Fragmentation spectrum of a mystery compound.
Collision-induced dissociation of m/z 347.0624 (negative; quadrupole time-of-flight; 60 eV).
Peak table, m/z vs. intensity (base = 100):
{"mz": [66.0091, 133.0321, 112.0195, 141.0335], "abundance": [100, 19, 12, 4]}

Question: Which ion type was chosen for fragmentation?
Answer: [M-H]-
Question: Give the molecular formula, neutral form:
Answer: C15H13FN4O3S
Question: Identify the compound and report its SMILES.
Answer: COc1cccc(CS(=O)(=O)c2nnc(-c3ccccc3F)[nH]2)n1
